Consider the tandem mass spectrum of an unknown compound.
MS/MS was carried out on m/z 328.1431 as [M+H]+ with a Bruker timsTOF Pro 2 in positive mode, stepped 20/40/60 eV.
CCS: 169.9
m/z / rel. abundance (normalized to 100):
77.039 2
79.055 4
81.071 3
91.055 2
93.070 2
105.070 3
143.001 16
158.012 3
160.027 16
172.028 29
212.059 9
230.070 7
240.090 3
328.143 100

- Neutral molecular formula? C15H22ClN3O3
- Structure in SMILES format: COc1ncc(Cl)c(N2CCCC2C2COCCC2(C)O)n1
